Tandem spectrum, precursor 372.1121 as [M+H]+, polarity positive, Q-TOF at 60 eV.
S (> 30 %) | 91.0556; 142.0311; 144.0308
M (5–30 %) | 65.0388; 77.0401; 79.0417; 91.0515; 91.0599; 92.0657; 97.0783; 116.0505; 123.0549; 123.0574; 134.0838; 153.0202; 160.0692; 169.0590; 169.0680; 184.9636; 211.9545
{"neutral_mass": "371.1037", "precursor_ion": "C19H19ClN3O3+", "diagnostic_ions": "91.0556 = benzyl/tropylium; 77.0401 = phenyl", "formula": "C19H18ClN3O3", "smiles": "CC(=O)Nc1ccc(NC2CC(=O)N(Cc3ccccc3)C2=O)cc1Cl"}
